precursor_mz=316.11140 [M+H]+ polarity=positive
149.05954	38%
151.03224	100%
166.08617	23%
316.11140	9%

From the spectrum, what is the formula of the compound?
C16H17N3O2S
Which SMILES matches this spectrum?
COc1c(C)cccc1C(=O)NC(=S)Nc1cccc(C)n1
Assigned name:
2-methoxy-3-methyl-N-[(6-methylpyridin-2-yl)carbamothioyl]benzamide
Which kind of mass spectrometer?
Orbitrap ID-X
Collision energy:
NCE 20%
